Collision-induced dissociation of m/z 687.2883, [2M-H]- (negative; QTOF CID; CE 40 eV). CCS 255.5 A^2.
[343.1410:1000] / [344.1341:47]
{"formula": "C17H20N4O4", "precursor_ion": "C34H39N8O8-", "fragments": "343.1410 C17H19N4O4-"}
